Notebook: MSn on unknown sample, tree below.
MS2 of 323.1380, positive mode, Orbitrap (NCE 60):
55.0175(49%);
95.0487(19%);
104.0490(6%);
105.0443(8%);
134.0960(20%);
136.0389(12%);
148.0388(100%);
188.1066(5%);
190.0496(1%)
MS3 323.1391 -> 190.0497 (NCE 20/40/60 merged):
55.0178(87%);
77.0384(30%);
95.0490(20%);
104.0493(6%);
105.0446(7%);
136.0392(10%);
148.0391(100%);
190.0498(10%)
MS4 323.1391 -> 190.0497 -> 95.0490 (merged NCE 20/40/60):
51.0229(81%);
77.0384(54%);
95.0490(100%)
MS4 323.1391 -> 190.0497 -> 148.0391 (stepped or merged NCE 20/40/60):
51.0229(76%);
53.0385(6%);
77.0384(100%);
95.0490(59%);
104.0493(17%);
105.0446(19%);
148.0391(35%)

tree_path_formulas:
C19H19N2O3+ -(C9H11N)-> C10H8NO3+ -(C4HNO2)-> C6H7O+
C19H19N2O3+ -(C9H11N)-> C10H8NO3+ -(C2H2O)-> C8H6NO2+
What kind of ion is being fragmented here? [M+H]+. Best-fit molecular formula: C19H18N2O3. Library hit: 3-(3-(3,4-dihydroisoquinolin-2(1H)-yl)-3-oxopropyl)benzo[d]oxazol-2(3H)-one. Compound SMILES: O=C(CCn1c(=O)oc2ccccc21)N1CCc2ccccc2C1.
